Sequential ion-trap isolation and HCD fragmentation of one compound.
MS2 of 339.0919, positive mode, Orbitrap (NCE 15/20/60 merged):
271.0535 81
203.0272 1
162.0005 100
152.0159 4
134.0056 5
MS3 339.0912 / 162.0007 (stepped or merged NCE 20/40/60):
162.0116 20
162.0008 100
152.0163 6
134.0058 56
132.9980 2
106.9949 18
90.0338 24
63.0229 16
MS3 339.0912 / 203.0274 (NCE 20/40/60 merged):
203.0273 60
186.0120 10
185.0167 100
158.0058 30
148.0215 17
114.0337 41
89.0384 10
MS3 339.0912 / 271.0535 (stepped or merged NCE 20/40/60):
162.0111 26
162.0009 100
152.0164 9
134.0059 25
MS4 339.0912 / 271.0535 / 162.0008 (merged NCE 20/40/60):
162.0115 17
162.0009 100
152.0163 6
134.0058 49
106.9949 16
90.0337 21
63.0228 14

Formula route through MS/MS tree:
C17H15N4O2S+, minus C9H11N3O gives C8H4NOS+
C17H15N4O2S+, minus C7H8N2O gives C10H7N2OS+
C17H15N4O2S+, minus C3H4N2 gives C14H11N2O2S+, minus C6H7NO gives C8H4NOS+
1. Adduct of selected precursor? [M+H]+
2. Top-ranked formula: C17H14N4O2S
3. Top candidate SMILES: O=C(NCC(c1ccco1)n1cccn1)c1ccc2ncsc2c1
